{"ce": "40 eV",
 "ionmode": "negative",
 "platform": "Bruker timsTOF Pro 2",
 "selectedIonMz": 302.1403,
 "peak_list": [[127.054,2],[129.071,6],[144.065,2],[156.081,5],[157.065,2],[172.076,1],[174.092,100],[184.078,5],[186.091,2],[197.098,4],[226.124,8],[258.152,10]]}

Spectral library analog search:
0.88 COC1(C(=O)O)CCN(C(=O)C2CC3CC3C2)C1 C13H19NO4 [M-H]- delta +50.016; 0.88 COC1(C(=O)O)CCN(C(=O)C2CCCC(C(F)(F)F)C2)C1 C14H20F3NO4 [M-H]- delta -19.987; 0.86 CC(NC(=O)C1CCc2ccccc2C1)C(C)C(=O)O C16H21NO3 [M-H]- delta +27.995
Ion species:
[M-H]-
Calc. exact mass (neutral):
303.1471
Which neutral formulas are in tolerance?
C9H23ClFN5O3 (+0.8 ppm), C17H21NO4 (+1.7 ppm), C11H23F2NO6 (-5.8 ppm); 23 CHNOPSFCl formulas within 10 ppm
Neutral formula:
C17H21NO4
Compound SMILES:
COC1(C(=O)O)CCN(C(=O)C2CCc3ccccc3C2)C1
